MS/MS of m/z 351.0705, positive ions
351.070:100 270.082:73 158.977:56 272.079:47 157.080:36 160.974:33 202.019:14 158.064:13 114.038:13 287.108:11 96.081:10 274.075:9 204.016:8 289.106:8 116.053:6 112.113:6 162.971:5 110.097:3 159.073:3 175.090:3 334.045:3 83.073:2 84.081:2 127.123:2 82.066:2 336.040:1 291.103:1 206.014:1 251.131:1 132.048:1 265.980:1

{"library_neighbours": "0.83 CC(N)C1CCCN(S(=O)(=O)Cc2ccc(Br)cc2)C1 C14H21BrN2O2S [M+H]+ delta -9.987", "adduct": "[M+H]+", "neutral_mass": "350.0623", "formula": "C14H20Cl2N2O2S", "fragments": "158.977 C7H5Cl2+, 158.064 C7H12NOS+, 157.080 C7H13N2S+, 116.053 C5H10NS+, 114.038 C5H8NS+, 112.113 C7H14N+, 110.097 C7H12N+, 96.081 C6H10N+", "name": "1-{1-[(3,4-dichlorophenyl)methanesulfonyl]piperidin-3-yl}ethan-1-amine", "smiles": "C1(C(C)N)CCCN(S(=O)(=O)Cc2ccc(Cl)c(Cl)c2)C1", "instrument": "Bruker timsTOF Pro 2", "collision_energy": "20 eV", "ccs": "178.9"}
